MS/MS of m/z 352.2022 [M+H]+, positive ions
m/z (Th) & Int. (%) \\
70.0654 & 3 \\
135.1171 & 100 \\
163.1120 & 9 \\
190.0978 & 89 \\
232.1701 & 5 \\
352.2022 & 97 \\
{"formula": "C21H25N3O2", "fragments": "232.1701 C15H22NO+, 190.0978 C10H12N3O+, 163.1120 C11H15O+, 135.1171 C10H15+", "diagnostic_ions": "70.0654 = pyrrolinium (proline/pyrrolidine immonium)", "smiles": "N#Cc1ccc(OC2CCN(C(=O)C3C4CC5CC(C4)CC3C5)C2)nc1", "instrument": "Bruker timsTOF Pro 2", "collision_energy": "20 eV", "ccs": "192.3"}
